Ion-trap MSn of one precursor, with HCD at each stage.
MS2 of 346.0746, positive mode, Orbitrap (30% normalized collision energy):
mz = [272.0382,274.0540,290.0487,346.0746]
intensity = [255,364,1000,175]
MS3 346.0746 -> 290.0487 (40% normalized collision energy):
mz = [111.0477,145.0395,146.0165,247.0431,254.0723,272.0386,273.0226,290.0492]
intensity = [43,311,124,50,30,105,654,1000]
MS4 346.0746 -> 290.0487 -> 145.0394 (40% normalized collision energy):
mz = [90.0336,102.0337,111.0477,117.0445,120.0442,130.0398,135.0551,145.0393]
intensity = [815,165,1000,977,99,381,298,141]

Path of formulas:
C17H14ClFN3O2+ -(C3H4O)-> C14H10ClFN3O+ -(C6H5ClFN)-> C8H5N2O+
{"adduct": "[M+H]+", "formula": "C17H13ClFN3O2", "smiles": "CCOC(=O)c1nc(Nc2ccc(F)c(Cl)c2)c2ccccc2n1"}
